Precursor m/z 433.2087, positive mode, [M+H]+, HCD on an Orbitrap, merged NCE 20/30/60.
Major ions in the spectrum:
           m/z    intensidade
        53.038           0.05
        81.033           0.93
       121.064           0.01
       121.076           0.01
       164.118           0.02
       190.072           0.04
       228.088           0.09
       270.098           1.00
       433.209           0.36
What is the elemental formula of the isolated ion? C22H25N8O2+
MolecularFormula: C22H24N8O2
Detected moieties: amide, pyridine, piperazine, furan
Best-matching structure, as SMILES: O=C(CCc1nnc2ccc(NCc3ccco3)nn12)N1CCN(c2ccccn2)CC1
